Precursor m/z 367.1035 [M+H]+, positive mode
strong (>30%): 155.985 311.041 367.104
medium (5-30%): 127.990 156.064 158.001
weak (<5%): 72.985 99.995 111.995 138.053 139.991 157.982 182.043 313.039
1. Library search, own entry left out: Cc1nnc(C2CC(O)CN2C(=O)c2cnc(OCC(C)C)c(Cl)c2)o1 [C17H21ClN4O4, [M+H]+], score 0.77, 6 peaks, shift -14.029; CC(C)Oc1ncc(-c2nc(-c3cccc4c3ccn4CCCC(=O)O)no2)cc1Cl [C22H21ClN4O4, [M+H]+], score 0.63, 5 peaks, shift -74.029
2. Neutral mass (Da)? 366.0958
3. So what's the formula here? C15H18ClF3N2O3
4. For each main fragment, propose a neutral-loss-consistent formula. 311.041 C11H11ClF3N2O3+; 156.064 C5H9F3NO+; 155.985 C6H3ClNO2+; 138.053 C5H7F3N+; 127.990 C5H3ClNO+
5. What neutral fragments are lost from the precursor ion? C4H8 (butene) to 311.041
6. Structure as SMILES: CC(C)COc1ncc(C(=O)N2CCC(O)(C(F)(F)F)C2)cc1Cl
7. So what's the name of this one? 1-[5-chloro-6-(2-methylpropoxy)pyridine-3-carbonyl]-3-(trifluoromethyl)pyrrolidin-3-ol
8. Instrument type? Bruker timsTOF Pro 2
9. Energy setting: stepped 20/40/60 eV
10. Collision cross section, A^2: 184.7
